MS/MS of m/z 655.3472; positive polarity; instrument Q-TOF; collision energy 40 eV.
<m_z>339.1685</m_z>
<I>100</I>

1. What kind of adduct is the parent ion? [2M+Na]+
2. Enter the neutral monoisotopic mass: 316.1787
3. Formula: C18H24N2O3
4. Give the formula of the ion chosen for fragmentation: C36H48N4NaO6+
5. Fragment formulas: 339.1685 C18H24N2NaO3+
